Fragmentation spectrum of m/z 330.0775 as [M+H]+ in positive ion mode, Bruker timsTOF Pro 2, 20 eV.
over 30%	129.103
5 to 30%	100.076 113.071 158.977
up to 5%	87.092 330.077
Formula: C14H17Cl2N3O2
Smiles: CN1CCN(C(=O)NCc2ccc(Cl)c(Cl)c2)CCC1=O
